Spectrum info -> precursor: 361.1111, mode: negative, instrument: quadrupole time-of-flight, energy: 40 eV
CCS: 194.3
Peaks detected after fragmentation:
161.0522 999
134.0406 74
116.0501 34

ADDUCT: [M-H]-
FORMULA: C20H15FN4O2
PRECURSOR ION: C20H14FN4O2-
SMILES: N#Cc1ccc(CCNC(=O)C(=O)Nc2cnc3c(F)cccc3c2)cc1
